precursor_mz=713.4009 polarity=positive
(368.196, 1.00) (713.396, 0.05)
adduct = [2M+Na]+
formula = C19H27N3O3
precursor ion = C38H54N6NaO6+
instrument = Bruker timsTOF Pro 2
collision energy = 20 eV
ccs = 265.2
